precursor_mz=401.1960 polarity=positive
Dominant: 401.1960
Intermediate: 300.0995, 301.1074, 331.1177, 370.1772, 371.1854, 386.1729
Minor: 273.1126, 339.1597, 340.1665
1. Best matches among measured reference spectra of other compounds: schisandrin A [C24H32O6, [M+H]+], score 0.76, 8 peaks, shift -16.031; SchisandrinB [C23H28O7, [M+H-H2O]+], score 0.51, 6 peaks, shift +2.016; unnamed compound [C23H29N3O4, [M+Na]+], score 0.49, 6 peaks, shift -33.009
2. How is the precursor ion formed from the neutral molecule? [M+H]+
3. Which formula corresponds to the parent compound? C23H28O6
4. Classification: Phenylpropanoids and polyketides > Tannins > Hydrolyzable tannins
5. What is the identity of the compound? Schisandrin B
6. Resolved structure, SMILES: COc1cc2c(c(OC)c1OC)-c1c(cc3c(c1OC)OCO3)CC(C)C(C)C2
7. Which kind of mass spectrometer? Orbitrap ID-X
8. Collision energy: NCE 20
